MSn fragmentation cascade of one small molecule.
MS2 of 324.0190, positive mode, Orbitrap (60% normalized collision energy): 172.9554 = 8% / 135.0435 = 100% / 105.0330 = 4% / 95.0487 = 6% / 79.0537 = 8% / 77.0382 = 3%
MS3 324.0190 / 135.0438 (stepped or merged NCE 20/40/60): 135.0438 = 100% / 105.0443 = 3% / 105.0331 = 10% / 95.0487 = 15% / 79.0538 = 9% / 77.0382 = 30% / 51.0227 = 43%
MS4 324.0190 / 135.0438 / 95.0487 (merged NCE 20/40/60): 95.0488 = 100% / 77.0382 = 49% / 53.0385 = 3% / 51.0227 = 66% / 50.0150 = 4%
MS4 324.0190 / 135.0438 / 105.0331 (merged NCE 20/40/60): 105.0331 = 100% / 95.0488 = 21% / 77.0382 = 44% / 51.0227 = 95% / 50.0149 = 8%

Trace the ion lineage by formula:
C15H12Cl2NO3+, minus C7H5Cl2NO gives C8H7O2+, minus C2O gives C6H7O+
C15H12Cl2NO3+, minus C7H5Cl2NO gives C8H7O2+, minus CH2O gives C7H5O+
{"adduct": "[M+H]+", "formula": "C15H11Cl2NO3", "class": "Benzoic acids and derivatives", "smiles": "O=C(NCc1ccc2c(c1)OCO2)c1c(Cl)cccc1Cl", "name": "Alda-1"}
